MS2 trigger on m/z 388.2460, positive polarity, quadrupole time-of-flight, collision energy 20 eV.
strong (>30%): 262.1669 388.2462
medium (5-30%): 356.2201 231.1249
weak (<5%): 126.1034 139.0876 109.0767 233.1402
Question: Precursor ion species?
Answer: [M+H]+
Question: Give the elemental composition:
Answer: C19H29N7O2
Question: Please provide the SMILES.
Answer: CNC(=O)c1nc(C)c(C)c(N2CCC(NCc3c(C)cnn3COC)C2)n1
